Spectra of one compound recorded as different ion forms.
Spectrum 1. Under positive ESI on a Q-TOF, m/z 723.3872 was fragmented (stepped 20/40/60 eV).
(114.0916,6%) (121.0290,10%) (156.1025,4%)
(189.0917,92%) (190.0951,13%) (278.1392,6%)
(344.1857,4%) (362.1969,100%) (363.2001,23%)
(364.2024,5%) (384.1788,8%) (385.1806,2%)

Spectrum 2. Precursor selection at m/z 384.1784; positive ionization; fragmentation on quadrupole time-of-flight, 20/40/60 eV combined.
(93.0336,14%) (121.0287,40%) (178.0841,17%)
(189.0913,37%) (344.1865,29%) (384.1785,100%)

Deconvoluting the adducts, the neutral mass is 361.1900 from 723.3872 as [2M+H]+, 361.1892 from 384.1784 as [M+Na]+.
formula	C20H27NO5
fragments	from the [M+Na]+ precursor, 344.1865 C20H26NO4+; 189.0913 C12H13O2+; 178.0841 C8H13NNaO2+; 121.0287 C7H5O2+; 93.0336 C6H5O+
name	3-{1-[3-(cyclopentyloxy)phenyl]-N-(oxan-4-yl)formamido}propanoic acid
smiles	O=C(O)CCN(C(=O)c1cccc(OC2CCCC2)c1)C1CCOCC1
